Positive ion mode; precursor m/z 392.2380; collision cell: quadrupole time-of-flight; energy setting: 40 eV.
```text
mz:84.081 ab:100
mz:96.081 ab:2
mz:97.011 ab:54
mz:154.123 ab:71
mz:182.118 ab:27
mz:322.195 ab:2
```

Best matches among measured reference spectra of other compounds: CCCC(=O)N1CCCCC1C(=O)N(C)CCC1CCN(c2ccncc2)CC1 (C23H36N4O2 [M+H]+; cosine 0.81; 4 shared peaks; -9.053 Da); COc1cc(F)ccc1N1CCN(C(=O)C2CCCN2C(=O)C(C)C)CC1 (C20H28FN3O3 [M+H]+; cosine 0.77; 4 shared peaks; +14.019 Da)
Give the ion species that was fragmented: [M+H]+
Which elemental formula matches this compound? C21H33N3O2S
Annotate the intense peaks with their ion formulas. 154.123 C9H16NO+, 97.011 C5H5S+, 84.081 C5H10N+
Diagnostic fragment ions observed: 84.081 = tetrahydropyridinium (piperidine type)
Tentative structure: CC(C)C(=O)N1CCCCC1C(=O)NCC1CCCN(Cc2cccs2)C1
